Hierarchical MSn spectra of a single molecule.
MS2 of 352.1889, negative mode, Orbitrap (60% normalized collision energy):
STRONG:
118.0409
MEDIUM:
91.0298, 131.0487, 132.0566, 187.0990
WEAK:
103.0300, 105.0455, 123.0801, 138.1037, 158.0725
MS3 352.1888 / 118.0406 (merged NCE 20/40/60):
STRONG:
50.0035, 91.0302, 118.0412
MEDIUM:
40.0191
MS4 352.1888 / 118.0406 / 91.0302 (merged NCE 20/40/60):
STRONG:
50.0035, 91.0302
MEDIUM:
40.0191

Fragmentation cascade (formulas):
C18H22N7O-, minus C12H18N4O gives C6H4N3-, minus CHN gives C5H3N2-
Q: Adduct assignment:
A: [M-H]-
Q: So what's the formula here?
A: C18H23N7O
Q: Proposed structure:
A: CCCc1cc(NC(=O)N2CCN(c3ccc(C#N)cn3)CC2)n(C)n1
Q: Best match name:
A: 4-(5-cyanopyridin-2-yl)-N-(1-methyl-3-propyl-1H-pyrazol-5-yl)piperazine-1-carboxamide
